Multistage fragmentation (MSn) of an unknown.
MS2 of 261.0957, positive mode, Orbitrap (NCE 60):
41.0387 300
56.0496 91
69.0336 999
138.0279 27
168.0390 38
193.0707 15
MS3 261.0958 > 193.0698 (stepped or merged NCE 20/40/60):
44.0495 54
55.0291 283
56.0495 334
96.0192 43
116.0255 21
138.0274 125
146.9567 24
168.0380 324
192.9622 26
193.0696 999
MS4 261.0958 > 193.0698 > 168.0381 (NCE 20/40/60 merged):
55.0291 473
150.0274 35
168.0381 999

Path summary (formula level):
C10H12F3N4O+ -(C4H4O)-> C6H8F3N4+
{"adduct": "[M+H]+", "formula": "C10H11F3N4O", "smiles": "O=C(C1CC1)N1CCn2c(nnc2C(F)(F)F)C1"}
